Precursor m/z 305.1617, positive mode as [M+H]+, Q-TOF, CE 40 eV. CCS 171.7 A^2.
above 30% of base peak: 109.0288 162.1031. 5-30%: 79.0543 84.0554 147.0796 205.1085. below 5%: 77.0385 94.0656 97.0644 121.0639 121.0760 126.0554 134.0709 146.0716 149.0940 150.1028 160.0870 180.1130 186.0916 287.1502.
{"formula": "C15H20N4O3", "name": "N-{[(1R,2R,4S)-2-hydroxy-4-(4-methyl-4H-1,2,4-triazol-3-yl)cyclopentyl]methyl}-5-methylfuran-2-carboxamide", "smiles": "Cc1ccc(C(=O)NCC2CC(c3nncn3C)CC2O)o1"}
